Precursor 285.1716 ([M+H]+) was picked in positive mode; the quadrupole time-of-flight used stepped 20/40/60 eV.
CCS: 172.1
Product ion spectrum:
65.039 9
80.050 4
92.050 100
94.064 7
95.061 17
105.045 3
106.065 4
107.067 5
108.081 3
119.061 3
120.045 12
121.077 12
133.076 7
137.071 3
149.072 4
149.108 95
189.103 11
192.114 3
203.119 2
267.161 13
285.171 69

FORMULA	C16H20N4O
SMILES	Cc1cccc(C(=O)N2CCCCC2c2ccnn2C)n1
